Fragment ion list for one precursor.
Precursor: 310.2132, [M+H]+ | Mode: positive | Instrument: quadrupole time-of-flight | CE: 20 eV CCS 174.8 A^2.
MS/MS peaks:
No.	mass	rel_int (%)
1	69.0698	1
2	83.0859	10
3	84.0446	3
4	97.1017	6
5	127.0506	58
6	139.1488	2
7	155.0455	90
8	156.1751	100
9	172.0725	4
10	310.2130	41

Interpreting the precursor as [M+H]+ gives M = 310.2132 - 1.0073, i.e. 309.2059 Da.
14 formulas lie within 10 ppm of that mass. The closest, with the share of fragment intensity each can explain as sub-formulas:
C16H27N3O3 +2.2 ppm, 100%
C14H29F2N3S +2.9 ppm, 78%
C11H28ClN7O +5.0 ppm, 76%
For C16H27N3O3, m/z 127.0506 corresponds to C5H7N2O2+; C14H29F2N3S offers no such fragment.
The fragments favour C16H27N3O3 (+2.2 ppm; RDBE 5).
Proposed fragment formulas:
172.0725 C6H10N3O3+, loss of C10H18
156.1751 C10H22N+, loss of C6H6N2O3
155.0455 C6H7N2O3+, loss of C10H21N
127.0506 C5H7N2O2+, loss of C11H21NO
97.1017 C7H13+, loss of C9H15N3O3
84.0446 C4H6NO+, loss of C12H22N2O2
83.0859 C6H11+, loss of C10H17N3O3
Our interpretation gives 1-[2-(2,2-dipropylpyrrolidin-1-yl)-2-oxoethyl]-1,3-diazinane-2,4-dione (C16H27N3O3): CCCC1(CCC)CCCN1C(=O)CN1CCC(=O)NC1=O
